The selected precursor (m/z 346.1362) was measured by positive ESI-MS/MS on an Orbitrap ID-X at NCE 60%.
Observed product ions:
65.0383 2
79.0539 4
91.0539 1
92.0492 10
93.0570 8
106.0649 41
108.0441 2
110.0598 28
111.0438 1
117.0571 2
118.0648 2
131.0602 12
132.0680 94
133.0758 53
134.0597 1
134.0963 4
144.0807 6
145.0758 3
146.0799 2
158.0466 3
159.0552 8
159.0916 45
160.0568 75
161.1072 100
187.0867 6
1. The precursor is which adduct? [M+H]+
2. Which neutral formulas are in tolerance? C18H17F2N3O2 (+0.1 ppm), C19H21FNO2P (-1.4 ppm), C12H23Cl2F2N5 (-2.7 ppm), C15H18F3N3O3 (-3.2 ppm); 35 CHNOPSFCl formulas within 5 ppm
3. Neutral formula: C18H17F2N3O2
4. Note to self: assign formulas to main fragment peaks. 161.1072 C10H13N2+, 160.0568 C7H8F2NO+, 159.0916 C10H11N2+, 133.0758 C8H9N2+, 132.0680 C8H8N2+, 131.0602 C8H7N2+, 110.0598 C6H8NO+, 92.0492 C6H6N+
5. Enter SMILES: CCn1cc(NC(=O)Nc2ccc(OC(F)F)cc2)c2ccccc21
